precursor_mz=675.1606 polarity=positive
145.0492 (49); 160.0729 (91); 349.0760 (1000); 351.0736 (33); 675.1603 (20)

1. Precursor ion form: [2M+Na]+
2. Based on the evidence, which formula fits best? C13H15FN4O3S
3. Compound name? 4-(3-fluoro-4-methoxybenzenesulfonyl)-5-methyl-4H,5H,6H,7H-[1,2,4]triazolo[1,5-a]pyrimidine
4. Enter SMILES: COc1ccc(S(=O)(=O)N2c3ncnn3CCC2C)cc1F
5. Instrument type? Bruker timsTOF Pro 2
6. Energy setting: 20/40/60 eV combined
7. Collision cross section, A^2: 248.2
